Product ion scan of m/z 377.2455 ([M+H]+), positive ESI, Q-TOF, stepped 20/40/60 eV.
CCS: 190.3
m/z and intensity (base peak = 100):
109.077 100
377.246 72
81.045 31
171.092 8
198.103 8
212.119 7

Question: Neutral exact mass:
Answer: 376.2375
Question: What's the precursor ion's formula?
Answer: C22H29N6+
Question: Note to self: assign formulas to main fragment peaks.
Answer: 212.119 C13H14N3+, 198.103 C12H12N3+, 171.092 C11H11N2+, 109.077 C6H9N2+, 81.045 C4H5N2+
Question: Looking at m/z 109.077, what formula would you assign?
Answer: C6H9N2+
Question: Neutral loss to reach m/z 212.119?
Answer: C9H15N3
Question: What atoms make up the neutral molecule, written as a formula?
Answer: C22H28N6
Question: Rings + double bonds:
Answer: 12
Question: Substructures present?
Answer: tertiary amine; aniline nitrogen; benzene ring; pyrazole; pyrimidine
Question: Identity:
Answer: 1-(2-benzylpyrimidin-4-yl)-4-[(1-ethyl-1H-pyrazol-4-yl)methyl]-1,4-diazepane
Question: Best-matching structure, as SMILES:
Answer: CCn1cc(CN2CCCN(c3ccnc(Cc4ccccc4)n3)CC2)cn1
